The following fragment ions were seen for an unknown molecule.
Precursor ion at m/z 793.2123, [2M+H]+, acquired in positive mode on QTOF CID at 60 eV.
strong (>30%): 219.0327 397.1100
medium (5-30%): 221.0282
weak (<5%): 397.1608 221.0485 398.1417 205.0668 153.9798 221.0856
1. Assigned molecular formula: C17H21ClN4O3S
2. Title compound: {1-[1-(2-chlorophenyl)-5-methyl-1H-pyrazole-4-carbonyl]piperidin-4-yl}methanesulfonamide
3. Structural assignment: Cc1c(C(=O)N2CCC(CS(N)(=O)=O)CC2)cnn1-c1ccccc1Cl
